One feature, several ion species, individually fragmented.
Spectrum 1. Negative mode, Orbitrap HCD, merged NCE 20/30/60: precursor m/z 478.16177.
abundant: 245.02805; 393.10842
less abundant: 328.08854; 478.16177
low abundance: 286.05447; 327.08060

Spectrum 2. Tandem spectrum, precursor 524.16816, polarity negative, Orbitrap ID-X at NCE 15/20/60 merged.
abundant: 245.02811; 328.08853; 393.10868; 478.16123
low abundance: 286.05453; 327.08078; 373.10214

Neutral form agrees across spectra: 479.1690 from 478.16177 as [M-H]-, 479.1700 from 524.16816 as [M+HCOO]-.
Which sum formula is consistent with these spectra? C23H25ClF3N5O
Major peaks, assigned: from the [M-H]- precursor, 393.10842 C19H17ClF3N4-, 327.08060 C17H13ClFN4-
Top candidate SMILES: CC(C)NC(=O)N1CCC(N=C2Nc3cc(F)ccc3N(CC(F)F)c3ccc(Cl)cc32)C1
State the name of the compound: NVS-PAK1-1
